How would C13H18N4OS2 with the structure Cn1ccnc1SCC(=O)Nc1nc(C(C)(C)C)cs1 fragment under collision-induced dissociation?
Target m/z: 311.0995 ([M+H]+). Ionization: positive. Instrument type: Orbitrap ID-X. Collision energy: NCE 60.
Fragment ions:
# above 30% of base peak
155.027 [C6H7N2OS+]; 127.032 [C5H7N2S+]
# 5-30%
157.079 [C7H13N2S+]; 113.017 [C4H5N2S+]; 95.060; 83.060 [C4H7N2+]; 82.052 [C4H6N2+]
# below 5%
71.990 [C2H2NS+]
